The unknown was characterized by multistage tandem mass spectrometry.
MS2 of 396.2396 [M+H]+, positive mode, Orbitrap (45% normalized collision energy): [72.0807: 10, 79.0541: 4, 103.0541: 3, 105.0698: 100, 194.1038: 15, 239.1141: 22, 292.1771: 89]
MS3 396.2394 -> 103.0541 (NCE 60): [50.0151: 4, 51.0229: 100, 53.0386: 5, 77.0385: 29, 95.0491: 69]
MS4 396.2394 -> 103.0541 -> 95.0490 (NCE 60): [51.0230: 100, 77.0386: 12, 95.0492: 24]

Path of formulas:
C22H30N5O2+ -(C14H23N5O2)-> C8H7+
{"formula": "C22H29N5O2", "smiles": "N1(C(=O)c2nnc(N3CCC4(CCOC4)C3)n2CCc2ccccc2)CCCC1"}
